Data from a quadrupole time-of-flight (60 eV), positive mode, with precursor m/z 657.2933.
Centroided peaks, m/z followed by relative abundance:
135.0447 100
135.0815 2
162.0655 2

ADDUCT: [2M+H]+
NEUTRAL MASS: 328.1423
FORMULA: C18H20N2O4
FRAGMENTS: 135.0447 C8H7O2+
RDBE: 10
SMILES: CCOc1cccc(CNC(=O)NCc2ccc3c(c2)OCO3)c1
